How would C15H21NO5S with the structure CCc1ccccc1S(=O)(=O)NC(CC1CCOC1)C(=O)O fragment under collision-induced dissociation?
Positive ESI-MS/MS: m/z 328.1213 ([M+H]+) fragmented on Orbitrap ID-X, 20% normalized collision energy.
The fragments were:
strong (>30%): 282.1157
medium (5-30%): 105.0696 113.0830 114.0908 128.0702
